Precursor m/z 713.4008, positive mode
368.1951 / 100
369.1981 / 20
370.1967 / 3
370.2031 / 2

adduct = [2M+Na]+
formula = C19H27N3O3
fragments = 368.1951 C19H27N3NaO3+
instrument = Bruker timsTOF Pro 2
collision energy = 20 eV
ccs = 263.4
